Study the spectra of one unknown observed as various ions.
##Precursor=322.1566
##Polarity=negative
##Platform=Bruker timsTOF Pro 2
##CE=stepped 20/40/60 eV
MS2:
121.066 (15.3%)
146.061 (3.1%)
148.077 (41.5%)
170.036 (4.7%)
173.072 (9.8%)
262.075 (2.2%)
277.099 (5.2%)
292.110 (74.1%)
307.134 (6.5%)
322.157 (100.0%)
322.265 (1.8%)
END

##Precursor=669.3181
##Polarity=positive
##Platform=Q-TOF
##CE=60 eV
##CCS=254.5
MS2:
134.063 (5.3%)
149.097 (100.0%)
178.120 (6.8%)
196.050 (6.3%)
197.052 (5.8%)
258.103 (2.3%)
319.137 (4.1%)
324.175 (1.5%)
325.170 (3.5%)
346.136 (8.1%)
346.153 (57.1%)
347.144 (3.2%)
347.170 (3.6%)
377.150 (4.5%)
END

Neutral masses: 323.1639 from 322.1566 as [M-H]-; 323.1644 from 669.3181 as [2M+Na]+.
Which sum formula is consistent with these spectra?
C19H21N3O2
Major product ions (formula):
from the [2M+Na]+ precursor, 346.153 C19H21N3NaO2+, 149.097 C10H13O+
State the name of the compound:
2-{[(4-methoxy-3,5-dimethylphenyl)methyl](methyl)amino}-3,4-dihydroquinazolin-4-one
Structural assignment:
COc1c(C)cc(CN(C)c2nc3ccccc3c(=O)[nH]2)cc1C
